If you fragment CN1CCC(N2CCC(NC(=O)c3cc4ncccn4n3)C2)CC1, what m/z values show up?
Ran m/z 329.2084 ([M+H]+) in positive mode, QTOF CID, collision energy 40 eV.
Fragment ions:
70.066 5 C4H8N+
96.081 5 C6H10N+
98.097 100 C6H12N+
258.136 6 C13H16N5O+
